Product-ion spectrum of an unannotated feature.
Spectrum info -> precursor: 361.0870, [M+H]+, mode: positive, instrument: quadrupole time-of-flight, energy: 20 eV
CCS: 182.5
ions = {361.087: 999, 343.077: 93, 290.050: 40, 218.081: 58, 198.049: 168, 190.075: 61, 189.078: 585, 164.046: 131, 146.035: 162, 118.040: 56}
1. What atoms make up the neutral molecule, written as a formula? C17H14ClFN4O2
2. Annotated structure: O=C(c1ccc2nc[nH]c2n1)N1CCOC(c2ccc(F)cc2Cl)C1
3. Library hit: 2-(2-chloro-4-fluorophenyl)-4-{3H-imidazo[4,5-b]pyridine-5-carbonyl}morpholine
